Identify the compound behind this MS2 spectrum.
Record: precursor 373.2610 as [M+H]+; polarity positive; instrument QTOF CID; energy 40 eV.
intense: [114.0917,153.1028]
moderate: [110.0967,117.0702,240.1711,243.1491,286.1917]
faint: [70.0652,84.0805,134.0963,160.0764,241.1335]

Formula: C21H32N4O2
Elucidated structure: CC1c2ccccc2CN1C(=O)NC1CCCN(CCN2CCOCC2)C1
